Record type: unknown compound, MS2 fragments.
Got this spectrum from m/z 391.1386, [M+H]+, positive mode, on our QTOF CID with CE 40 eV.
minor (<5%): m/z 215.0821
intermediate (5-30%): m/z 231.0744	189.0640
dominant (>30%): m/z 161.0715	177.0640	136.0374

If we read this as [M+H]+, the neutral should be 391.1386 - 1.0073 = 390.1313 Da.
formula_candidates=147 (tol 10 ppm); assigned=C19H17F3N4O2; error=+2.5 ppm; rdbe=12
My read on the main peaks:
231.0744 C10H10F3N2O+, loss of C9H8N2O
189.0640 C8H8F3N2+, loss of C11H10N2O2
177.0640 C7H8F3N2+, loss of C12H10N2O2
161.0715 C9H9N2O+, loss of C10H9F3N2O
136.0374 C5H5F3N+, loss of C14H13N3O2
Explained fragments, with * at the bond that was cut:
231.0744 *CCC(=O)N(CC(F)(F)F)c1ccccn1
177.0640 *N(CC(F)(F)F)c1ccccn1
161.0715 *n1cnc2c(C)cccc2c1=O
The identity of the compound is Cc1cccc2c(=O)n(CCC(=O)N(CC(F)(F)F)c3ccccn3)cnc12, formula C19H17F3N4O2.
